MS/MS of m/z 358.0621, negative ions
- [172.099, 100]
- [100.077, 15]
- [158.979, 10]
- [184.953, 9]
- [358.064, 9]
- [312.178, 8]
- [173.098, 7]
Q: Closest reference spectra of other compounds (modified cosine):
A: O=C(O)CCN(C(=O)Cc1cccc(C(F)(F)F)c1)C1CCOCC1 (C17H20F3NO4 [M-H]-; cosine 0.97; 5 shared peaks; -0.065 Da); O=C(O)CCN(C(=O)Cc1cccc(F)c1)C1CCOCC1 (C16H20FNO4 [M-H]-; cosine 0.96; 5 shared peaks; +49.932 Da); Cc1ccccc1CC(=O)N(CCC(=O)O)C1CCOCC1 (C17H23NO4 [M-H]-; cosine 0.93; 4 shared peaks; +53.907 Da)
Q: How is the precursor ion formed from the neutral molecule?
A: [M-H]-
Q: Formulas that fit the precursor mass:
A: C16H19Cl2NO4 (+0.7 ppm), C14H15ClFN3O5 (+2.6 ppm), C10H19ClF4NO4P (+4.8 ppm), C11H15F2NO10 (+8.3 ppm), C11H15FN7O2PS (-10.0 ppm); 118 CHNOPSFCl formulas within 10 ppm
Q: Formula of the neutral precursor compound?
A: C16H19Cl2NO4
Q: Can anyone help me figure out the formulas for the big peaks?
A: 172.099 C8H14NO3-, 158.979 C7H5Cl2-, 100.077 C5H10NO-
Q: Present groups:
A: carboxylic acid, amide, benzene ring, aryl chloride
Q: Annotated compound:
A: 3-[2-(2,6-dichlorophenyl)-N-(oxan-4-yl)acetamido]propanoic acid
Q: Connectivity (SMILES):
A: O=C(O)CCN(C(=O)Cc1c(Cl)cccc1Cl)C1CCOCC1
Q: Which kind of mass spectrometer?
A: Bruker timsTOF Pro 2
Q: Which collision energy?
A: 20/40/60 eV combined
Q: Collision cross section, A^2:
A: 193.8
